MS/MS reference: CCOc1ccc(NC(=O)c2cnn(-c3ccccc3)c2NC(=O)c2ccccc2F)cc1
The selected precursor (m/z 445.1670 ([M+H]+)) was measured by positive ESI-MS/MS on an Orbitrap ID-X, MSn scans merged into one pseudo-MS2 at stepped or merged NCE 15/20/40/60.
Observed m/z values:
strong (>30%): 75.023 123.024 123.035 308.083
medium (5-30%): 65.039 74.015 95.029 113.040 138.091 264.093
weak (<5%): 53.002 93.033 110.060
